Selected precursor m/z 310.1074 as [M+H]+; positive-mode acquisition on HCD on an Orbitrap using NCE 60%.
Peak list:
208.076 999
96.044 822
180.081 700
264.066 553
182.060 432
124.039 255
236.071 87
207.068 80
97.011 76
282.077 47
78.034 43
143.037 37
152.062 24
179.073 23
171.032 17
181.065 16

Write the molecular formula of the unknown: C18H15NO4
In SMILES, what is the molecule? CCOC(=O)c1cc(Oc2ccccc2)c2ccccn2c1=O
